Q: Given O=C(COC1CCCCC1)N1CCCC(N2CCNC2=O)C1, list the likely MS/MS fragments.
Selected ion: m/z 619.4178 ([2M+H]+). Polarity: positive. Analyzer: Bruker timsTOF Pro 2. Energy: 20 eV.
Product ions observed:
221.0698 (3) 310.2127 (100) [C16H28N3O3+]
Collision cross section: 256.9
